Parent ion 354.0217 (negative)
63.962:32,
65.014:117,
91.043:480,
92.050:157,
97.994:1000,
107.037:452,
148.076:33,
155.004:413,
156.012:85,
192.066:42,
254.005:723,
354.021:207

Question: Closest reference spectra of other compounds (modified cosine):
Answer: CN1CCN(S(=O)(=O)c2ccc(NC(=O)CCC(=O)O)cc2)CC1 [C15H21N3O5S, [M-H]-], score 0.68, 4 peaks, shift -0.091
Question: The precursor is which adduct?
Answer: [M-H]-
Question: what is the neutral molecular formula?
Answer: C13H13N3O5S2
Question: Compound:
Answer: succinylsulfathiazole
Question: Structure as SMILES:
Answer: O=C(O)CCC(=O)Nc1ccc(S(=O)(=O)Nc2nccs2)cc1
Question: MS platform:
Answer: Orbitrap ID-X, MSn scans merged into one pseudo-MS2
Question: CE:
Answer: stepped or merged NCE 15/20/30/40/60
